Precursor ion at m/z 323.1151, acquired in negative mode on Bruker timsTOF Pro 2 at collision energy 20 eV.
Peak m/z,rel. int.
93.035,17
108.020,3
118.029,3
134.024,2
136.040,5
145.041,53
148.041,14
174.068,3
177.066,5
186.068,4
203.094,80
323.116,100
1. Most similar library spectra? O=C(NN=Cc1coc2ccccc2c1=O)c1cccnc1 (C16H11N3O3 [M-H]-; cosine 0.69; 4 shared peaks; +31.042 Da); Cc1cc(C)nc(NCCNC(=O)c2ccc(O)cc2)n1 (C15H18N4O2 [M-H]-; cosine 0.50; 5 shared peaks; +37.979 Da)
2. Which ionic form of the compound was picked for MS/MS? [M-H]-
3. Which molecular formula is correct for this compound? C17H16N4O3
4. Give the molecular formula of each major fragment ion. 203.094 C10H11N4O-; 145.041 C8H5N2O-; 93.035 C6H5O-
5. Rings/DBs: 12
6. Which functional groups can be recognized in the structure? amide; phenol; benzene ring
7. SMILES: O=C(NCCNc1noc(-c2ccccc2)n1)c1ccc(O)cc1
